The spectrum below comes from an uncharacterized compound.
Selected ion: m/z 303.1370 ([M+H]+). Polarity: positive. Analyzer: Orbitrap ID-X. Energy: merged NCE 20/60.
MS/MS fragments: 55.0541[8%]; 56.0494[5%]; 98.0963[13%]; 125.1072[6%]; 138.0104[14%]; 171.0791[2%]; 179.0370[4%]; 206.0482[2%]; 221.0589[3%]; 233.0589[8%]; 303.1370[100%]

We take [M+H]+, so the intact neutral weighs 303.1370 - 1.0073 = 302.1297 Da.
Exam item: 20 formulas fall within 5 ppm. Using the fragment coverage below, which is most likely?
C16H19ClN4 -0.3 ppm, 100%
C13H22N2O4S -1.0 ppm, 75%
C11H16F2N6O2 -1.8 ppm, 78%
C12H20FN4O2P -3.5 ppm, 77%
Going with C16H19ClN4 here - most fragments fit it, -0.3 ppm off, RDBE 9.
Candidate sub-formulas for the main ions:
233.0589 C11H10ClN4+, loss of C5H10
221.0589 C10H10ClN4+, loss of C6H10
98.0963 C6H12N+, loss of C10H8ClN3
56.0494 C3H6N+, loss of C13H14ClN3
55.0541 C4H7+, loss of C12H13ClN4
Fragment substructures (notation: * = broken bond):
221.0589 *N(*)c1nc(-c2cccc(Cl)c2)nnc1C
98.0963 *N1CCC(C)CC1
This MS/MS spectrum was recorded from Cc1nnc(-c2cccc(Cl)c2)nc1N1CCC(C)CC1, which has the formula C16H19ClN4.
